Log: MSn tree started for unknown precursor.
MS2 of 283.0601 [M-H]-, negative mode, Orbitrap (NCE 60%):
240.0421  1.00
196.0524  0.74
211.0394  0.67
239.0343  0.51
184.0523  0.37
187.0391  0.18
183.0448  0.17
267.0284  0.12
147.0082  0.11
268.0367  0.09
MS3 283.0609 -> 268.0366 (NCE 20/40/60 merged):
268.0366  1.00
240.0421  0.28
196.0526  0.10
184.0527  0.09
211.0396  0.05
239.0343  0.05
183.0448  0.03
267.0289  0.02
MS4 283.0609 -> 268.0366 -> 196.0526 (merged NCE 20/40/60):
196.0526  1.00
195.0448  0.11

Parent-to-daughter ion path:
C16H11O5- -(CH3)-> C15H8O5-
Which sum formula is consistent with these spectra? C16H12O5. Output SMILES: COc1cc2c(=O)c(-c3ccc(O)cc3)coc2cc1O. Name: Glycitein. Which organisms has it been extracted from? Pueraria montana, Glycine max, Trifolium pratense.
